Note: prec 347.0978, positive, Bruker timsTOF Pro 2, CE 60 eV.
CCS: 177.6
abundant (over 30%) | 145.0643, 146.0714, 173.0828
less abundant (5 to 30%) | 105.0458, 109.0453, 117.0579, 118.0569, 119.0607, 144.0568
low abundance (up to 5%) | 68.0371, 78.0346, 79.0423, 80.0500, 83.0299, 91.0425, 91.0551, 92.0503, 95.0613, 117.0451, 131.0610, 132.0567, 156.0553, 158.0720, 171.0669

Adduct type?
[M+H]+
Precursor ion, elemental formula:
C16H16FN4O2S+
Major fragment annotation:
146.0714 C8H8N3+, 109.0453 C7H6F+
State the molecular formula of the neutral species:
C16H15FN4O2S
IHD?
11
Suggested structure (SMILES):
c1ccn(-c2ccc(CNS(=O)(=O)Cc3ccccc3F)cn2)n1
